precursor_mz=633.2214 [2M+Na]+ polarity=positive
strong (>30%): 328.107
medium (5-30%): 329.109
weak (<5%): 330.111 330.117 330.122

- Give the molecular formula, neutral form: C18H15N3O2
- Parent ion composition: C36H30N6NaO4+
- Instrument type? Bruker timsTOF Pro 2
- CE: 40 eV
- CCS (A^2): 245.1
